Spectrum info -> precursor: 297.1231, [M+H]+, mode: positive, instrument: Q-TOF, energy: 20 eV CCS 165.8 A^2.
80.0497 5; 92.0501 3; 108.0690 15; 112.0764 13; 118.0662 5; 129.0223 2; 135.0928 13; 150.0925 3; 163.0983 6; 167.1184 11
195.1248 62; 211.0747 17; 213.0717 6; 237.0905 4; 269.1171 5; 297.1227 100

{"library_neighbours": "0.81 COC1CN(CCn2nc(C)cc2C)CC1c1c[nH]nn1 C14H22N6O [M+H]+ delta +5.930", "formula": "C12H17ClN6O", "fragments": "195.1248 C9H15N4O+, 112.0764 C6H10NO+, 108.0690 C6H8N2+", "smiles": "COC1CN(CCn2cc(Cl)cn2)CC1c1c[nH]nn1"}
